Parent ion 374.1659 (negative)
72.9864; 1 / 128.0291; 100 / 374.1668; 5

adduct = [M-H]-
formula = C18H25N5O2S
precursor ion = C18H24N5O2S-
fragments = 128.0291 C4H6N3S-
groups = alcohol; tertiary amine; urea; benzene ring; piperidine
smiles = CCc1nnc(NC(=O)NC2CN(Cc3ccccc3)CCC2CO)s1
instrument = Bruker timsTOF Pro 2
collision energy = 20 eV
ccs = 201.7
